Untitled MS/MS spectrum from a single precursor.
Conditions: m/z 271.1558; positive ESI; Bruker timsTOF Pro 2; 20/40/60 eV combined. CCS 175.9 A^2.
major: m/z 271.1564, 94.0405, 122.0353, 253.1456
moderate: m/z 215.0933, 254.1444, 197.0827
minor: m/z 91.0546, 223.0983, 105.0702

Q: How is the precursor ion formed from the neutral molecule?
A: [M+H]+
Q: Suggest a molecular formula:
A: C15H18N4O
Q: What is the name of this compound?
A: 3-amino-N-[4-(butan-2-yl)phenyl]pyrazine-2-carboxamide
Q: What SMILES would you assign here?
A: CCC(C)c1ccc(NC(=O)c2nccnc2N)cc1
